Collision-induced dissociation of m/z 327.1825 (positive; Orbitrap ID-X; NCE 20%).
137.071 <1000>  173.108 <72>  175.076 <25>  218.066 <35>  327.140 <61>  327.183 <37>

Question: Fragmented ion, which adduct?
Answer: [M+H]+
Question: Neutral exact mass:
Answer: 326.1743
Question: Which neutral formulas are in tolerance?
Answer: C10H24ClFN8O (+2.0 ppm), C16H27N2O3P (-2.2 ppm), C18H22N4O2 (+2.9 ppm), C15H26ClF3N2 (+4.8 ppm); 17 CHNOPSFCl formulas within 5 ppm
Question: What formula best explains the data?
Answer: C18H22N4O2
Question: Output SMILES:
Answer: C1(c2ccccc2)NC(=O)CCC1NC(=O)c1cn(C)nc1CC
